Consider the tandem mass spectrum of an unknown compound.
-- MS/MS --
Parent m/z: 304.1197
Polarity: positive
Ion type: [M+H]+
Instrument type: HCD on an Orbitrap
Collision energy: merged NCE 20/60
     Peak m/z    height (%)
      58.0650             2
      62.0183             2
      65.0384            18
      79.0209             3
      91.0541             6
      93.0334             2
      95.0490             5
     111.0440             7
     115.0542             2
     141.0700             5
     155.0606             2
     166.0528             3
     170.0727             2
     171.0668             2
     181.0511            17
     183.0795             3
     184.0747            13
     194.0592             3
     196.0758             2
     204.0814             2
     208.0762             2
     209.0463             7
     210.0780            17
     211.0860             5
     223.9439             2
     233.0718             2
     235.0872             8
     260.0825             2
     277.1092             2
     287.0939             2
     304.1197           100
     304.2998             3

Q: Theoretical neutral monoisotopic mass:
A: 303.1120
Q: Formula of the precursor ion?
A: C17H14N5O+
Q: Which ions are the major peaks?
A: 210.0780 C11H8N5+, 209.0463 C11H5N4O+, 181.0511 C10H5N4+, 141.0700 C11H9+, 65.0384 C5H5+
Q: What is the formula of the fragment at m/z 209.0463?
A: C11H5N4O+
Q: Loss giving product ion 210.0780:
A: C6H6O
Q: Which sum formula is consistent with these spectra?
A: C17H13N5O
Q: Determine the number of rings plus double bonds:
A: 14
Q: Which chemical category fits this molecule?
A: Benzene and substituted derivatives / Diphenylethers
Q: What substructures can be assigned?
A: aniline nitrogen, benzene ring, pyrazole, pyrimidine
Q: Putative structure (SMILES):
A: Nc1ncnc2n[nH]c(-c3ccc(Oc4ccccc4)cc3)c12
